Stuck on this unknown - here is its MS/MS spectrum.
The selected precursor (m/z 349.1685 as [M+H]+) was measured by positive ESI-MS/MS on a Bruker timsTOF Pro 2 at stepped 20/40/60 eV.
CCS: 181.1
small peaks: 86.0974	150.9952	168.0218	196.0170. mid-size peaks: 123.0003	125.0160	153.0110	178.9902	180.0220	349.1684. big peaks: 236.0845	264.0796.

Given [M+H]+, one obtains M = 349.1685 - 1.0073 = 348.1612 Da.
Mass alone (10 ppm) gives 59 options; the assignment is C19H25ClN2O2, error +2.2 ppm, RDBE 8.
So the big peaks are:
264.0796 C14H15ClNO2+, loss of piperidine (C5H11N)
236.0845 C13H15ClNO+, loss of C6H11NO
180.0220 C9H7ClNO+, loss of C10H19NO
178.9902 C9H4ClO2+, loss of C10H22N2
168.0218 C8H7ClNO+, loss of C11H19NO
153.0110 C8H6ClO+, loss of C11H20N2O
150.9952 C8H4ClO+, loss of C11H22N2O
125.0160 C7H6Cl+, loss of C12H20N2O2; chlorobenzyl
123.0003 C7H4Cl+, loss of C12H22N2O2
Putative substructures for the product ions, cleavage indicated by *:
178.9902 *C(=O)Cc1c(Cl)cccc1C(*)=O
125.0160 *Cc1c(*)cccc1Cl
123.0003 *Cc1c(*)cccc1Cl
In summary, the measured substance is C1CCCCN1C(=O)Cc1c(Cl)cccc1C(=O)N1CCCCC1, of composition C19H25ClN2O2.
